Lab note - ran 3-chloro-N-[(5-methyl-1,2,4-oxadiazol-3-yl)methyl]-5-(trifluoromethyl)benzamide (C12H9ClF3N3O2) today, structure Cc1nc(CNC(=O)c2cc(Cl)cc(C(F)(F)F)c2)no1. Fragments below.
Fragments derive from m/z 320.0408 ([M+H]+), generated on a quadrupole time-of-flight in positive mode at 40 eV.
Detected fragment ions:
tall, >30%: 178.9874 [C7H3ClF3+], 206.9826 [C8H3ClF3O+]
Ion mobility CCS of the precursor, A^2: 171.5
